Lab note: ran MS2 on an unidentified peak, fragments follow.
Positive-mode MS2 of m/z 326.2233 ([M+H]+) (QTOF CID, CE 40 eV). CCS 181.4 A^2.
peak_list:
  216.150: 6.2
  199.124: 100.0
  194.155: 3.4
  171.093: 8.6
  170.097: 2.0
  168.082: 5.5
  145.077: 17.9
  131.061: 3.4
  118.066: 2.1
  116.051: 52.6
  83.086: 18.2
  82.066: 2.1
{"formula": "C20H27N3O", "smiles": "c1(CN2CCC(NC(=O)CC3CCCC3)CC2)ccccc1C#N"}
